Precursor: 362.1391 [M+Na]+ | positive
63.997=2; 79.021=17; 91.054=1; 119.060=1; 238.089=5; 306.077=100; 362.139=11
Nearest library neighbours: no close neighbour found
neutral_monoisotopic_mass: 339.1504
Q: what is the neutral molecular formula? C17H25NO4S
Give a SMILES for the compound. C=CC(C)C(NS(=O)(=O)c1ccc(C)cc1)C(=O)OC(C)(C)C
Which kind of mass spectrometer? Orbitrap ID-X
Collision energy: NCE 15/20/60 merged
